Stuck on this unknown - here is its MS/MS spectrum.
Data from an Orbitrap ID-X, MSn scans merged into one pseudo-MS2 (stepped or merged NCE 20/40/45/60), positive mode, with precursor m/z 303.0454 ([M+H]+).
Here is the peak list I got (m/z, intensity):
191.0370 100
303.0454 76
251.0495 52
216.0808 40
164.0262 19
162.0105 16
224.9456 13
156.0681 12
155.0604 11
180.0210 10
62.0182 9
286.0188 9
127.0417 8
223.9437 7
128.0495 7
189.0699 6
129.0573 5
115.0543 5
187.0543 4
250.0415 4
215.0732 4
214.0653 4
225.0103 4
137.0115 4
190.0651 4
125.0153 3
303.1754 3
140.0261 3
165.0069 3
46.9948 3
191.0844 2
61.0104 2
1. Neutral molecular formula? C16H12Cl2N2
2. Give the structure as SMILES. Nc1nc2cc(Cl)ccc2cc1Cc1ccc(Cl)cc1
